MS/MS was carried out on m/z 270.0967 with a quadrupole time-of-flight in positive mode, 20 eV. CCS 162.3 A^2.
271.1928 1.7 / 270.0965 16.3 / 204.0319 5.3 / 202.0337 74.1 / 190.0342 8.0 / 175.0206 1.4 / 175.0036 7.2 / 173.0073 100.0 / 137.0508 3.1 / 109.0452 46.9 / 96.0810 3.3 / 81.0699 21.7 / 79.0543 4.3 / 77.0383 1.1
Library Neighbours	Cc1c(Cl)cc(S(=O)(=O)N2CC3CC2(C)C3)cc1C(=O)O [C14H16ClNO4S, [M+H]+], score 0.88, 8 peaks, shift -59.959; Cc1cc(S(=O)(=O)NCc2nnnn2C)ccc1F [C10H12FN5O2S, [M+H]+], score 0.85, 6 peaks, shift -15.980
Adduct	[M+H-H2O]+
Neutral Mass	287.0991
Formula	C13H18FNO3S
Smiles	Cc1cc(F)cc(S(=O)(=O)NCC2CCCC2O)c1
